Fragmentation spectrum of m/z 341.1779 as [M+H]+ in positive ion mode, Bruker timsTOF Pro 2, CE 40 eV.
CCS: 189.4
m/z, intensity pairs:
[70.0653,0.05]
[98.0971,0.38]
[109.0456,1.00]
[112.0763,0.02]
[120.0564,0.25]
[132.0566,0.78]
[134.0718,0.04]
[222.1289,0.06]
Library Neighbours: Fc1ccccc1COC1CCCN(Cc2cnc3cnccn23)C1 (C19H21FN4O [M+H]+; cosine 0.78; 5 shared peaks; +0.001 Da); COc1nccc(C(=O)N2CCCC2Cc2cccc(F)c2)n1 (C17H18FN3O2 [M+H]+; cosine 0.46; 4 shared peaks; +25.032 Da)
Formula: C19H21FN4O
Fragments: 222.1289 C13H17FNO+; 134.0718 C7H8N3+; 109.0456 C7H6F+; 98.0971 C6H12N+; 70.0653 C4H8N+
Diagnostic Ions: 109.0456 = fluorobenzyl
Smiles: C(OC1CCN(Cc2cnc3cnccn23)CC1)c1ccc(F)cc1
